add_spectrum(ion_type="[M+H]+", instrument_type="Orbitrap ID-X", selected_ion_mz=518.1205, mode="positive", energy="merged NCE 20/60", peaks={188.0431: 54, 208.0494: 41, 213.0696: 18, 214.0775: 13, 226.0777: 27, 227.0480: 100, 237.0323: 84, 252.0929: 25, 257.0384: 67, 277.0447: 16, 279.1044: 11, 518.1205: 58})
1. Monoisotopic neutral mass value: 517.1137
2. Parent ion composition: C25H15F7N5+
3. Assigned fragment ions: 226.0777 C13H9FN3+, 214.0775 C12H9FN3+
4. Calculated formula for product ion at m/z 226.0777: C13H9FN3+
5. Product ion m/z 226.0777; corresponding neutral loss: C12H6F6N2
6. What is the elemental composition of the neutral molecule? C25H14F7N5
7. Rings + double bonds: 18
8. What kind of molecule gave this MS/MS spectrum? Diazines / Pyridazines and derivatives
9. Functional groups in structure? benzene ring; pyridine; imidazole; trifluoromethyl; aryl fluoride
10. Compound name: Tegobuvir
11. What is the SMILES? Fc1ccccc1-c1nc2ccn(Cc3ccc(-c4ccc(C(F)(F)F)cc4C(F)(F)F)nn3)cc-2n1
